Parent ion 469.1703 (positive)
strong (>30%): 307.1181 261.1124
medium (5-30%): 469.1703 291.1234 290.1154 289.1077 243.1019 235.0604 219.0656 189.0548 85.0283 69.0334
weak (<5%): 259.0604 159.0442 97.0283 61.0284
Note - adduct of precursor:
[M+H]+
Possible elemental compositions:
C22H28O11 (-0.3 ppm), C35H20N2 (+0.8 ppm), C23H30ClFN2O3S (-4.2 ppm); 151 CHNOPSFCl formulas within 5 ppm
Write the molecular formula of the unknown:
C22H28O11
Ion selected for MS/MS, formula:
C22H29O11+
Identify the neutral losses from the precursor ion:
C6H10O5 (an anhydrohexose) to 307.1181
What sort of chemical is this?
Benzopyrans / 1-benzopyrans
Classify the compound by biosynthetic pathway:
Polyketides / Chromanes
Q: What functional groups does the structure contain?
alcohol, methoxy, glycoside, benzene ring
What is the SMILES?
COc1c2c(cc3oc(COC4OC(CO)C(O)C(O)C4O)cc(=O)c13)OC(C(C)(C)O)C2
Assigned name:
Prim-O-glucosylcimifugin
MS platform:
Orbitrap ID-X
CE:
NCE 45%
